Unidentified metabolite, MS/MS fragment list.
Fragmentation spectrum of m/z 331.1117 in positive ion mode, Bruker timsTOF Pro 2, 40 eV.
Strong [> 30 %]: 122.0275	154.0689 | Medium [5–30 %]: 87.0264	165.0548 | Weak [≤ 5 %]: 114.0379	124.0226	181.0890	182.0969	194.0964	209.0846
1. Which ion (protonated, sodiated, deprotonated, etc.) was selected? [M+H]+
2. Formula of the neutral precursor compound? C17H18N2O3S
3. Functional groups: amide, sulfonamide, benzene ring
4. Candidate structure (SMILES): CN(CC(=O)Nc1ccc2c(c1)Cc1ccccc1-2)S(C)(=O)=O
